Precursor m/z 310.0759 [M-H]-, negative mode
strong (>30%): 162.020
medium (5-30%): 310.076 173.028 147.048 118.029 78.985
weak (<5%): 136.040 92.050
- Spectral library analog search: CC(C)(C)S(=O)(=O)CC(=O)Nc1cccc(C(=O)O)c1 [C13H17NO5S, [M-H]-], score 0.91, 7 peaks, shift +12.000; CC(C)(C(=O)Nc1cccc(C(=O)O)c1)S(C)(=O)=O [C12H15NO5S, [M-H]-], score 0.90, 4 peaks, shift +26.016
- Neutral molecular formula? C14H17NO5S
- Structure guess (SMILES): c1cc(NC(=O)CS(=O)(=O)C2CCCC2)ccc1C(=O)O
- MS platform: Bruker timsTOF Pro 2
- Collision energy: 20 eV
- Collision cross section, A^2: 172.0
